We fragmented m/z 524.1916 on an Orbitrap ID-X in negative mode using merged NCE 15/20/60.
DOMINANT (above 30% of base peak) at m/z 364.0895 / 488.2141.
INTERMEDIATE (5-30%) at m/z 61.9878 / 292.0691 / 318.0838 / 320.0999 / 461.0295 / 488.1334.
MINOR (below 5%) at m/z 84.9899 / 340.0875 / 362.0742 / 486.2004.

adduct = [M+Cl]-
candidate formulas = C23H37ClFN3O3S (-1.3 ppm), C25H38Cl2FNO3 (+1.9 ppm), C26H30F3N3O3 (-3.5 ppm), C19H30F3N9OS (-4.9 ppm); 101 CHNOPSFCl formulas within 5 ppm
formula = C26H30F3N3O3
smiles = CC1CC(n2c(Nc3ccc(OC(F)(F)F)cc3)nc3cc(CCC(=O)O)ccc32)CC(C)(C)C1
